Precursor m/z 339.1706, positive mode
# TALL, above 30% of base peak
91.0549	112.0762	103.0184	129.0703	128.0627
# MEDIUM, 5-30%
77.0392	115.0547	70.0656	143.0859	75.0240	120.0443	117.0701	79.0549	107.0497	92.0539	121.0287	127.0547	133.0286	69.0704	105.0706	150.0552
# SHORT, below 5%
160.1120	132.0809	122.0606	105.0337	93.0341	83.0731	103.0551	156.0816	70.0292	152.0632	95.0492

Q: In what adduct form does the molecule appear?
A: [M+H]+
Q: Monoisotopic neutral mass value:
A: 338.1630
Q: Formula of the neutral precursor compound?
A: C20H22N2O3
Q: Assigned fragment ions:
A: 129.0703 C10H9+; 128.0627 C10H8+; 115.0547 C9H7+; 112.0762 C6H10NO+; 103.0184 C7H3O+; 91.0549 C7H7+; 77.0392 C6H5+; 70.0656 C4H8N+
Q: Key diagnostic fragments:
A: 91.0549 = benzyl/tropylium, 77.0392 = phenyl, 70.0656 = pyrrolinium (proline/pyrrolidine immonium)
Q: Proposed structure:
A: NC(=O)c1ccc(OCC(=O)N2CCCC2Cc2ccccc2)cc1
Q: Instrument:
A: Bruker timsTOF Pro 2
Q: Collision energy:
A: 60 eV
Q: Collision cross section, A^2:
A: 183.7
